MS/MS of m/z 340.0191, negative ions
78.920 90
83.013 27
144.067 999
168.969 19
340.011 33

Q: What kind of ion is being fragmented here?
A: [M-H]-
Q: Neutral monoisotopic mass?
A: 341.0263
Q: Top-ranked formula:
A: C14H16BrNO4
Q: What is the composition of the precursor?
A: C14H15BrNO4-
Q: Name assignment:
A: 2-{4-[2-(4-bromophenyl)acetyl]morpholin-3-yl}acetic acid
Q: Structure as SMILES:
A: O=C(O)CC1COCCN1C(=O)Cc1ccc(Br)cc1
Q: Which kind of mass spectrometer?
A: Bruker timsTOF Pro 2
Q: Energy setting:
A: 20/40/60 eV combined
Q: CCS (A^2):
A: 179.1
